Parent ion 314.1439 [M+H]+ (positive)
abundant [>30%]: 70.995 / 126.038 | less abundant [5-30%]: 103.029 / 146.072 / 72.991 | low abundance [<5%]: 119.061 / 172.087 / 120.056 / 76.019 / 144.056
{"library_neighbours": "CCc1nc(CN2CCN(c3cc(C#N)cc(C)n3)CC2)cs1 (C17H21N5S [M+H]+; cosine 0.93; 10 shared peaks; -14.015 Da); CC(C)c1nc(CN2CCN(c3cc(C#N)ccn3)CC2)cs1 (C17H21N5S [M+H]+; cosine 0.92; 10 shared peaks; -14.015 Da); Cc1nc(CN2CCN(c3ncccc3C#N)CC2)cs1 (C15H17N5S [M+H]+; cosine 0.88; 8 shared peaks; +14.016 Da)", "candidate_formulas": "C16H19N5S (+1.6 ppm), C12H27NO4S2 (-4.9 ppm), C15H23NO4S (+5.9 ppm), C12H25ClFN3OS (-7.9 ppm), C13H23N5S2 (-9.1 ppm); 31 CHNOPSFCl formulas within 10 ppm", "formula": "C16H19N5S", "precursor_ion": "C16H20N5S+", "smiles": "C(#N)c1ccnc(N2CCN(Cc3csc(CC)n3)CC2)c1", "instrument": "Bruker timsTOF Pro 2", "collision_energy": "60 eV", "ccs": "182.1"}
